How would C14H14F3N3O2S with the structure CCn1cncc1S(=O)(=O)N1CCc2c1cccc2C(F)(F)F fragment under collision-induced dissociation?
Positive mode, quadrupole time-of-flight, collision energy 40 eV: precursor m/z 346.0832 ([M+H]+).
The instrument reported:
M/Z:
68.039, 69.046, 87.002, 95.061, 96.069, 97.077, 114.997, 118.066, 161.039, 166.047, 186.053, 187.061
relative abundance:
10.4, 5.9, 7.6, 5.5, 13.1, 36.0, 31.2, 2.0, 36.4, 16.0, 57.3, 100.0
annotation:
C3H4N2+, C3H5N2+, C2H3N2S+, -, C5H8N2+, C5H9N2+, -, -, -, -, C9H7F3N+, -
CCS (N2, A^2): 171.8
